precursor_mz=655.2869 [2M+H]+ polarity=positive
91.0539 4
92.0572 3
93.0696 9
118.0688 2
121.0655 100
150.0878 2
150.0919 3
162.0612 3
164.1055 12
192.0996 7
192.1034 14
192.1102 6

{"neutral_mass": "327.1383", "formula": "C18H18FN3O2", "precursor_ion": "C36H37F2N6O4+", "fragments": "164.1055 C10H14NO+, 93.0696 C7H9+, 91.0539 C7H7+", "smiles": "C(=O)(COc1cccc(CNc2cccc(F)c2C#N)c1)N(C)C", "instrument": "Bruker timsTOF Pro 2", "collision_energy": "60 eV"}
